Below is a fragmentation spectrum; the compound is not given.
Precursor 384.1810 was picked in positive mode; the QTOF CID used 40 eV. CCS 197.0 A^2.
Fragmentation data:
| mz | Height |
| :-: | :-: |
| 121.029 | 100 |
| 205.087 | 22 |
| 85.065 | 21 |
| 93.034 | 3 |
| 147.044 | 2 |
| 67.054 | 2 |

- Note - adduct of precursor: [M+H]+
- What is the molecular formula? C22H25NO5
- Enter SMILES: CN(CC1COc2ccccc2O1)C(=O)c1ccc(OCC2CCCO2)cc1
